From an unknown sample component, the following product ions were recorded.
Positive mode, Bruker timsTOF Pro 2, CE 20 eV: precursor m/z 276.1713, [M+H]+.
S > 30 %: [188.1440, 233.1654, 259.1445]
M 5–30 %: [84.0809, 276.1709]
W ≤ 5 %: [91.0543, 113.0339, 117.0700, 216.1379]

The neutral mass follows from [M+H]+ as 276.1713 - 1.0073 = 275.1640 Da.
We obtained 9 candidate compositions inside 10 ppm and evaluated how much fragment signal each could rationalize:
C8H21N9S -0.1 ppm, 49%
C15H21N3O2 +2.3 ppm, 99%
C10H22ClN7 +5.5 ppm, 48%
C8H18FN9O +8.0 ppm, 23%
Under C15H21N3O2, m/z 233.1654 reads as C14H21N2O+; under C8H21N9S it has no valid formula.
Taking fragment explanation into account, C15H21N3O2 ranks highest (+2.3 ppm; RDBE 7).
Fragment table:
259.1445 C15H19N2O2+, loss of ammonia (H3N)
233.1654 C14H21N2O+, loss of isocyanic acid (CHNO)
188.1440 C13H18N+, loss of C2H4N2O2
84.0809 C5H10N+, loss of C10H12N2O2
Substructure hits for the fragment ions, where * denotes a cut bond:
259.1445 *C(=O)NC(=O)CN1CCCC1CCc1ccccc1
233.1654 *NC(=O)CN1CCCC1CCc1ccccc1
188.1440 *CN1CCCC1CCc1ccccc1
Match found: C15H21N3O2 / NC(=O)NC(=O)CN1CCCC1CCc1ccccc1
